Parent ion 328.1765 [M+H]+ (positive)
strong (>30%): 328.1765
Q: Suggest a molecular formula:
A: C17H21N5O2
Q: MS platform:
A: Orbitrap ID-X
Q: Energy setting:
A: NCE 20%
